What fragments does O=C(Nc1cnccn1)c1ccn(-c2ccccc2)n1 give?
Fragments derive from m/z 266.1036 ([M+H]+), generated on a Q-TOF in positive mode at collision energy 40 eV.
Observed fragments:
# >30%
171.056 [C10H7N2O+]
# 5-30%
97.040 [C4H5N2O+]; 116.050; 142.053 [C9H6N2+]; 145.077 [C9H9N2+]
# <5%
118.066; 122.035 [C5H4N3O+]; 143.060 [C9H7N2+]
Ion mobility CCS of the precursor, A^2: 168.5
